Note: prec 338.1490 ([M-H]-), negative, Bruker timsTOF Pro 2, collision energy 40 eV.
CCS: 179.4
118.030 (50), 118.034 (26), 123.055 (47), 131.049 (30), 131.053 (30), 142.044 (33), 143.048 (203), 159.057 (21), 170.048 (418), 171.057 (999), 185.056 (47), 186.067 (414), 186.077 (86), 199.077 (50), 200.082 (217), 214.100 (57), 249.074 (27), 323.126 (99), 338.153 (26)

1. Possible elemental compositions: C13H26ClN3O5 (+0.5 ppm), C17H20F3N3O (+1.3 ppm), C15H17N9O (+2.0 ppm), C16H28Cl2FNO (+9.1 ppm), C16H22FN3O4 (-9.3 ppm); 45 CHNOPSFCl formulas within 10 ppm
2. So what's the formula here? C17H20F3N3O
3. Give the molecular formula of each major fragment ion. 323.126 C16H16F3N3O-, 214.100 C12H12N3O-, 200.082 C11H10N3O-, 186.067 C10H8N3O-, 171.057 C10H7N2O-, 170.048 C10H6N2O-
4. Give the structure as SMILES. COc1ccc(-c2n[nH]cc2CNCC2(C(F)(F)F)CCC2)cc1
